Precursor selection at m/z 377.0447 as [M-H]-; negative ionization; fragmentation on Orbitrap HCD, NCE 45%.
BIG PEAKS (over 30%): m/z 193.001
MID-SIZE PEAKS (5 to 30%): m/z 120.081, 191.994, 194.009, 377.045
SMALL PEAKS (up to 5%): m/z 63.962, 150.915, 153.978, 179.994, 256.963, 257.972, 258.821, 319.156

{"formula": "C17H18N2O2S3", "fragments": "194.009 C9H8NS2-, 193.001 C9H7NS2-, 120.081 C8H10N-", "groups": "aniline nitrogen; sulfonamide; benzene ring; thiophene; thiazole", "smiles": "C(C)c1ccccc1NS(=O)(=O)c1cc(-c2nc(C)cs2)sc1C"}
